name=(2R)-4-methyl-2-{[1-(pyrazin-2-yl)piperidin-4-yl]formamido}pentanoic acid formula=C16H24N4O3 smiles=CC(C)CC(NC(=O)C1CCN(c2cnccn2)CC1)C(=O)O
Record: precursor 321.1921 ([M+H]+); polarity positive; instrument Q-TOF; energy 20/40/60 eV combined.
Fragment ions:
190.0980 <100>,
108.0558 <97>,
92.0497 <92>,
321.1929 <76>,
120.0446 <63>,
162.1029 <53>,
134.0716 <26>,
79.0292 <12>,
172.0872 <8>,
65.0386 <8>,
81.0448 <5>
